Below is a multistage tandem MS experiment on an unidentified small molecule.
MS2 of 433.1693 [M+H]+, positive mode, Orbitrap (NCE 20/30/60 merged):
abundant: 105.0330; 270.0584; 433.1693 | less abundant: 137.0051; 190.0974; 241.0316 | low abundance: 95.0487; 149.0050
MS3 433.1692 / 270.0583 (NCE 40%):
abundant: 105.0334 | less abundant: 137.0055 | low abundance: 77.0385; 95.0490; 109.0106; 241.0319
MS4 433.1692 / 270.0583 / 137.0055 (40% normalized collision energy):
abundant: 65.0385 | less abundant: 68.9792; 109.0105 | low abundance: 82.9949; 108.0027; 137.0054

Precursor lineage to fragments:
C24H25N4O2S+, minus C9H13N3 gives C15H12NO2S+, minus C8H7NO gives C7H5OS+
Formula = C24H24N4O2S
Smiles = C1CN(c2ccccn2)CCN1C(=O)c1cc2c(s1)CCN(C(=O)c1ccccc1)C2
Name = 1-{5-BENZOYL-4H,5H,6H,7H-THIENO[3,2-C]PYRIDINE-2-CARBONYL}-4-(PYRIDIN-2-YL)PIPERAZINE
